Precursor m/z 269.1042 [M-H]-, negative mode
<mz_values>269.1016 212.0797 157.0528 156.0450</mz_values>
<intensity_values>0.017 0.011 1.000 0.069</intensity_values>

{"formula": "C14H14N4O2", "fragments": "157.0528 C8H5N4-", "smiles": "c1ccc2c(-c3noc(C4CCOCC4)n3)n[nH]c2c1", "instrument": "Bruker timsTOF Pro 2", "collision_energy": "20 eV", "ccs": "166.2"}
